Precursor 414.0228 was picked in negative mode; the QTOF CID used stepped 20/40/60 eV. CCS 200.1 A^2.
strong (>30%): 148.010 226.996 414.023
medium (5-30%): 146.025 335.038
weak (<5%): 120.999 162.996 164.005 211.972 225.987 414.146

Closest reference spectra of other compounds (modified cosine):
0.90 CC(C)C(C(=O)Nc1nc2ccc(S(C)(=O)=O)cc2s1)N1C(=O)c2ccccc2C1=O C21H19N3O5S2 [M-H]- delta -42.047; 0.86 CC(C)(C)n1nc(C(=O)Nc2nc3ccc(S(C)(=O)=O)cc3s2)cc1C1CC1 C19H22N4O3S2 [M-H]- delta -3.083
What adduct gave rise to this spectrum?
[M-H]-
What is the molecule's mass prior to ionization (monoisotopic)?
415.0297
Molecular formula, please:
C18H13N3O5S2
Give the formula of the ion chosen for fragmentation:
C18H12N3O5S2-
Peak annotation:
335.038 C17H9N3O3S-; 148.010 C7H4N2S-; 146.025 C8H4NO2-
Identify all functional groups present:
amide; imide; sulfone; benzene ring; thiazole
Molecular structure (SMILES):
CS(=O)(=O)c1ccc2nc(NC(=O)CN3C(=O)c4ccccc4C3=O)sc2c1
